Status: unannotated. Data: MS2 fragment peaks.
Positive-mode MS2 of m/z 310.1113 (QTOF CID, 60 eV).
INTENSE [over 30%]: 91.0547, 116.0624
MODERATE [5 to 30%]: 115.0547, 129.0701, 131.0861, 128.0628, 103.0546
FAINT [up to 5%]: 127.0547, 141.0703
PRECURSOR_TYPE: [M+H]+. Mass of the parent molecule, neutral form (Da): 309.1035. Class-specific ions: 91.0547 = benzyl/tropylium. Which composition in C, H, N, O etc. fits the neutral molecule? C15H19NO4S. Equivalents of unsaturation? 7. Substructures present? carboxylic acid; sulfonamide; benzene ring; pyrrolidine. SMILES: O=C(O)C1CCN(S(=O)(=O)c2ccc3c(c2)CCCC3)C1.
